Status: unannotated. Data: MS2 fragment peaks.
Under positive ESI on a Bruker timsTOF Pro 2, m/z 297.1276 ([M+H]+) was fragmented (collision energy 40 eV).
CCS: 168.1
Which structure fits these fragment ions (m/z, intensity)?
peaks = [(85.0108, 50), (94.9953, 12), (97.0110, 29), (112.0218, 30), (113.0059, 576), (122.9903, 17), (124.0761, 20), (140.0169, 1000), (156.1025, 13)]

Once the [M+H]+ adduct is accounted for, M = 297.1276 - 1.0073 = 296.1203 Da.
32 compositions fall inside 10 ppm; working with C14H20N2O3S (+2.9 ppm; RDBE 6).
Identify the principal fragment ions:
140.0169 C6H6NOS+, loss of C8H15NO2
113.0059 C5H5OS+, loss of C9H16N2O2
85.0108 C4H5S+, loss of C10H16N2O3
Substructures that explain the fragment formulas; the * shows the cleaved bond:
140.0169 *Cc1cc(C(N)=O)cs1
113.0059 *C(=O)c1csc(*)c1
85.0108 *c1csc(*)c1
This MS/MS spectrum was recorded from COC(=O)CC1CCCCN1Cc1cc(C(N)=O)cs1, which has the formula C14H20N2O3S.
